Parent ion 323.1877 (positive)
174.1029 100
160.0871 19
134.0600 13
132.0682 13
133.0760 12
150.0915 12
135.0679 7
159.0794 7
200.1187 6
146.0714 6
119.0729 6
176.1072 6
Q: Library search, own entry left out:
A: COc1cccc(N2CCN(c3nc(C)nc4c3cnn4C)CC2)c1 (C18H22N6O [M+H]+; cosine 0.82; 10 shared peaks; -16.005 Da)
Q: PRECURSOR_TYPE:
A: [M+H]+
Q: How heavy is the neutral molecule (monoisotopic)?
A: 322.1794
Q: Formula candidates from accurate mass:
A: C9H23FN10S (-2.4 ppm), C15H30O5S (-3.0 ppm), C19H22N4O (+3.3 ppm), C13H24F2N4O3 (-3.8 ppm), C19H30S2 (+4.8 ppm); 13 CHNOPSFCl formulas within 5 ppm
Q: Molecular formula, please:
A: C19H22N4O
Q: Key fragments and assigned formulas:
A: 200.1187 C12H14N3+, 174.1029 C10H12N3+, 160.0871 C9H10N3+, 150.0915 C9H12NO+, 135.0679 C8H9NO+, 134.0600 C8H8NO+, 133.0760 C8H9N2+, 132.0682 C8H8N2+
Q: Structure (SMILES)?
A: COc1cccc(N2CCN(c3nc4ccccc4n3C)CC2)c1
Q: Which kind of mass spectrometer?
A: Orbitrap ID-X
Q: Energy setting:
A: NCE 60
